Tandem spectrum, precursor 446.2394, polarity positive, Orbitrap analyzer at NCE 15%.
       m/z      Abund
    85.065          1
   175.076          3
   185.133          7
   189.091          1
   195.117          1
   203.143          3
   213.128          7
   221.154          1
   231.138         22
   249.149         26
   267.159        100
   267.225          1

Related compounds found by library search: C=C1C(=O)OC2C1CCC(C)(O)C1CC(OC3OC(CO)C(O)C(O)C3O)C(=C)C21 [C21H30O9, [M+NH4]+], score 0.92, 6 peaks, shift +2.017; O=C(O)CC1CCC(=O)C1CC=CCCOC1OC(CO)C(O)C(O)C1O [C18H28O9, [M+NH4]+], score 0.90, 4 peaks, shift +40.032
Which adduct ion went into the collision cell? [M+NH4]+
How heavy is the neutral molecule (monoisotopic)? 428.2046
Candidate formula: C21H32O9
Exercise: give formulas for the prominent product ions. 267.159 C15H23O4+; 249.149 C15H21O3+; 231.138 C15H19O2+
Which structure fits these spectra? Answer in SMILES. C=C1C(=O)OC2CC(C)=C(C(C)CCCOC3OC(CO)C(O)C(O)C3O)C(O)C12
